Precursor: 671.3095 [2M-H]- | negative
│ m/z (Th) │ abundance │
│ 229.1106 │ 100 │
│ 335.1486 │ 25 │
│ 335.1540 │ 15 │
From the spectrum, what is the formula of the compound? C19H20N4O2. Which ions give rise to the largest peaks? 229.1106 C12H13N4O-. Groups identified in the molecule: phenol, benzene ring, pyridine, pyrimidine. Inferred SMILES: CCc1cc(=O)[nH]c(-c2ccc(N(C)Cc3ccc(O)cc3)nc2)n1. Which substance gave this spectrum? 6-ethyl-2-(6-{[(4-hydroxyphenyl)methyl](methyl)amino}pyridin-3-yl)-3,4-dihydropyrimidin-4-one. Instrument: Bruker timsTOF Pro 2. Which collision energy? 20 eV. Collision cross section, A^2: 243.6.
